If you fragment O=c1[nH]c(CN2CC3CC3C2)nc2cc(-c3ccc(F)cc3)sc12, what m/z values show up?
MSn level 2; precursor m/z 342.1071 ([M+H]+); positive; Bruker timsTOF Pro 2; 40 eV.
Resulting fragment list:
BEGIN PEAKS
{96.081, 0.73}
{220.024, 0.12}
{229.023, 0.68}
{230.008, 0.18}
{232.023, 1.00}
{247.034, 0.49}
{259.034, 0.52}
{260.041, 0.37}
END PEAKS
CCS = 182.6
